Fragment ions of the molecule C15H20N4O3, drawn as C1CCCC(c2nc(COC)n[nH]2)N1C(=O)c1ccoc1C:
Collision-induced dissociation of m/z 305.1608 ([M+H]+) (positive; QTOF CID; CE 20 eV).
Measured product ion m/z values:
109.029(999) (C6H5O2+);
305.162(716) (C15H21N4O3+);
84.081(318) (C5H10N+);
192.102(185) (C11H14NO2+);
273.135(169) (C14H17N4O2+);
223.120(137) (C10H15N4O2+);
197.140(74) (C9H17N4O+);
222.088(62);
191.093(53) (C9H11N4O+);
256.109(33) (C14H14N3O2+);
195.124(33) (C9H15N4O+);
148.087(25) (C8H10N3+)
